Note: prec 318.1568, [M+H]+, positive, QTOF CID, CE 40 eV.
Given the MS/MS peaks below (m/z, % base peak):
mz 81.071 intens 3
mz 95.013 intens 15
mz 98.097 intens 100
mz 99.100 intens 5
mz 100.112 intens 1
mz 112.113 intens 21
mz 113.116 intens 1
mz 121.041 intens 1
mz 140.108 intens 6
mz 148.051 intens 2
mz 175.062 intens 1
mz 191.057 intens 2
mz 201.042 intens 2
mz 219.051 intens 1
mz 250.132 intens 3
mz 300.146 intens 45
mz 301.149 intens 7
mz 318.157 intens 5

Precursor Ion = C15H20N5O3+
Formula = C15H19N5O3
Rdbe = 9
Smiles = O=C(Nc1ncn(CC(=O)N2CCCCCC2)n1)c1ccco1
Name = N-{1-[2-(azepan-1-yl)-2-oxoethyl]-1H-1,2,4-triazol-3-yl}furan-2-carboxamide
